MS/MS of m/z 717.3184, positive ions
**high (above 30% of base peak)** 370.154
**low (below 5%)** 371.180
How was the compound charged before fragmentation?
[2M+Na]+
What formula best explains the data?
C18H22FN3O3
Formula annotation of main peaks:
370.154 C18H22FN3NaO3+
Calculate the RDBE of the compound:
9
Which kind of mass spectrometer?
Bruker timsTOF Pro 2
Collision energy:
20/40/60 eV combined
Collision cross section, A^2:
256.3
